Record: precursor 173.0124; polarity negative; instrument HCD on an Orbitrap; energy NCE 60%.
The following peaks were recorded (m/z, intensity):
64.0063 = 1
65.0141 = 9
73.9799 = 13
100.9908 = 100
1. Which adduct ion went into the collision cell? [M-H]-
2. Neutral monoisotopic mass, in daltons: 174.0196
3. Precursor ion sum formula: C6H6ClN2O2-
4. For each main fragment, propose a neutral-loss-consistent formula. 100.9908 C3H2ClN2-; 65.0141 C3HN2-
5. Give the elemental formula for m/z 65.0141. C3HN2-
6. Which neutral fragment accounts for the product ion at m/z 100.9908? C3H4O2
7. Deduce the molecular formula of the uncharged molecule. C6H7ClN2O2
8. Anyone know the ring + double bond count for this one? 4
9. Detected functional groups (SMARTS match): carboxylic acid, pyrazole, aryl chloride
10. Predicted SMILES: O=C(O)CCn1cc(Cl)cn1
11. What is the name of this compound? 3-(4-chloro-1H-pyrazol-1-yl)propanoic acid
